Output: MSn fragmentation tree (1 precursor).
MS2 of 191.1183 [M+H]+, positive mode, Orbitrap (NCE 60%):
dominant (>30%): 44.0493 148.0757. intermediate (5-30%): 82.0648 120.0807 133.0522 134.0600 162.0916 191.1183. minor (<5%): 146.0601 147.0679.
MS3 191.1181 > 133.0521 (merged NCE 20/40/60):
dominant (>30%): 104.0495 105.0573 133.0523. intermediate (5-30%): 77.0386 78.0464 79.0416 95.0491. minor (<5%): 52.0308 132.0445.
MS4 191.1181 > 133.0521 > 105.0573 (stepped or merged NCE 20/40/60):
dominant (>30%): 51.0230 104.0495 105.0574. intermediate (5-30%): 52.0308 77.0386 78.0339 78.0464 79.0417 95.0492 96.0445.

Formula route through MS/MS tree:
C11H15N2O+ -(C3H8N)-> C8H7NO+ -(CO)-> C7H7N+
FORMULA	C11H14N2O
NAME	Cytisine
SMILES	C1NCC2CC1Cn1c2cccc1=O
MAIN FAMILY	Fabaceae
